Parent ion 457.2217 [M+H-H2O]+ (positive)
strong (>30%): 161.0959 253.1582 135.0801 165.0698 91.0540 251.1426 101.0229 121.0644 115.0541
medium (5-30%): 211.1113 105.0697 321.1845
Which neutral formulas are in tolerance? C26H34O8 (-0.8 ppm), C23H34F3N2O3P (-2.0 ppm), C15H36ClN8O5P (+3.2 ppm), C21H36FN4O3PS (+4.2 ppm); 98 CHNOPSFCl formulas within 5 ppm. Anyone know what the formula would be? C26H34O8. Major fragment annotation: 253.1582 C18H21O+, 251.1426 C18H19O+, 165.0698 C13H9+, 161.0959 C11H13O+, 135.0801 C9H11O+, 121.0644 C8H9O+, 101.0229 C4H5O3+, 91.0540 C7H7+. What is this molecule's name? Methylprednisolone hemisuccinate. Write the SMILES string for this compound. CC1CC2C(C(O)CC3(C)C2CCC3(O)C(=O)COC(=O)CCC(=O)O)C2(C)C=CC(=O)C=C12. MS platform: Orbitrap ID-X, MSn scans merged into one pseudo-MS2. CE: NCE 20/30/40/60 merged.
